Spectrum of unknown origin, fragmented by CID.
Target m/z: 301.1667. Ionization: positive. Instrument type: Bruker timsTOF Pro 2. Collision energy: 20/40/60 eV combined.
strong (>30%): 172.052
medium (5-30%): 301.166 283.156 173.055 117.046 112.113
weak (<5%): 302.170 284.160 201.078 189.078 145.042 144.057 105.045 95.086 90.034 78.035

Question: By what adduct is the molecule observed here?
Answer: [M+H]+
Question: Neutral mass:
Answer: 300.1586
Question: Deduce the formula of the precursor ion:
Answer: C16H21N4O2+
Question: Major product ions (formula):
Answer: 283.156 C16H19N4O+; 172.052 C9H6N3O+; 112.113 C7H14N+
Question: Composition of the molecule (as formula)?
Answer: C16H20N4O2
Question: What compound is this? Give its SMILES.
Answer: CCC1(CO)CCCN1C(=O)c1cnn(-c2cccnc2)c1
Question: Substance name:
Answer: {2-ethyl-1-[1-(pyridin-3-yl)-1H-pyrazole-4-carbonyl]pyrrolidin-2-yl}methanol
